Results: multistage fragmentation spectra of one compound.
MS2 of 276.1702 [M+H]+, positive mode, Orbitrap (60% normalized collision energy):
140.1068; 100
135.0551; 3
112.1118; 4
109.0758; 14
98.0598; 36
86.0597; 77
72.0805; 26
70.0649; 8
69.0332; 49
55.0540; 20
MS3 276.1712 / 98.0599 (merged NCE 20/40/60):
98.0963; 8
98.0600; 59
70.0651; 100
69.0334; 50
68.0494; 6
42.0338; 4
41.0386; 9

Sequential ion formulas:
C15H22N3O2+, minus C10H14N2O gives C5H8NO+
State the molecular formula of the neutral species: C15H21N3O2. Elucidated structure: C1CCN(C(C(=O)Nc2cnccc2C)C(C)C)C1=O.
